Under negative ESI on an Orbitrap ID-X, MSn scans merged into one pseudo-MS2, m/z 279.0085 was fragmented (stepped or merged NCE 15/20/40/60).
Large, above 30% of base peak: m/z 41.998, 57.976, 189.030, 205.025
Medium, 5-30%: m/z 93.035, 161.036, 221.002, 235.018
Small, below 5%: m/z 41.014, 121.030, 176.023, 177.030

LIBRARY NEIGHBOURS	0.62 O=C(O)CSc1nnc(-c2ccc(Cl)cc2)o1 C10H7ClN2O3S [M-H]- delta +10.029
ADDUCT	[M-H]-
CANDIDATE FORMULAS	C10H6FN4O3P (-1.4 ppm), C11H8N2O5S (+1.4 ppm), C8H9FN2O6S (-2.7 ppm), C14H13ClS2 (+3.8 ppm); 32 CHNOPSFCl formulas within 5 ppm
FORMULA	C11H8N2O5S
PRECURSOR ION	C11H7N2O5S-
NEUTRAL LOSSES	CO2 (carbon dioxide) to 235.018
GROUPS	carboxylic acid, thioether, benzene ring
SMILES	O=C(O)CSc1nnc(-c2ccc3c(c2)OCO3)o1
